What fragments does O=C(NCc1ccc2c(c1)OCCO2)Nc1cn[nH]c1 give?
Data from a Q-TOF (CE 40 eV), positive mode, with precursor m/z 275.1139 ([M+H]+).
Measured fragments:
dominant, above 30% of base peak: 110.0351 [C4H4N3O+]	149.0603 [C9H9O2+] | intermediate, 5-30%: 77.0387 [C6H5+]	105.0336 [C7H5O+]	121.0653 [C8H9O+]	123.0444 [C7H7O2+]	131.0491 [C9H7O+] | minor, below 5%: 93.0698 [C7H9+]
Ion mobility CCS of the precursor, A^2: 172.2
